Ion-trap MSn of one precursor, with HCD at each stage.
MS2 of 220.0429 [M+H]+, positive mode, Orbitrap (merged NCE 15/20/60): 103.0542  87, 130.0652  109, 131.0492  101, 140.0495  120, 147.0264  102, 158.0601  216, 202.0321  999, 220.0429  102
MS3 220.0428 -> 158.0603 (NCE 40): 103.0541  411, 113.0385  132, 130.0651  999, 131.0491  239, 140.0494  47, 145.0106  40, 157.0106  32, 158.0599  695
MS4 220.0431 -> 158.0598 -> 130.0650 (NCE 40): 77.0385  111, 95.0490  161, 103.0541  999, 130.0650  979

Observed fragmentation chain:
C11H10NO2S+ -(CH2OS)-> C10H8NO+ -(CO)-> C9H8N+
1. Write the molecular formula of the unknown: C11H9NO2S
2. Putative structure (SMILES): O=C(O)c1ncsc1Cc1ccccc1
